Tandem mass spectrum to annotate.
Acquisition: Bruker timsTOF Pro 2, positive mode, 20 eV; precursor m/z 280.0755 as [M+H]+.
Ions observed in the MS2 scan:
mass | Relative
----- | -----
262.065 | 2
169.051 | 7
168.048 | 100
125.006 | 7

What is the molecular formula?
C12H13N3O3S
Which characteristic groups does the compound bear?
carboxylic acid; amide; thiophene; imidazole
Can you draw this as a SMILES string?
Cc1csc(C(=O)NCCn2cnc(C(=O)O)c2)c1
